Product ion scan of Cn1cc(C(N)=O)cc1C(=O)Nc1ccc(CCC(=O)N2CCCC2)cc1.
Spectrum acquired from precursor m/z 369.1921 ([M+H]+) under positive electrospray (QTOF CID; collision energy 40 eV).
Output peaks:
# >30%
205.098 [C11H13N2O2+] 136.040 [C7H6NO2+] 241.098 [C14H13N2O2+]
# 5-30%
70.066 [C4H8N+] 151.051 [C7H7N2O2+] 281.093 [C16H13N2O3+] 98.061 [C5H8NO+]
# <5%
179.118 310.155 [C18H20N3O2+] 108.045 [C6H6NO+] 239.083 [C14H11N2O2+] 176.035
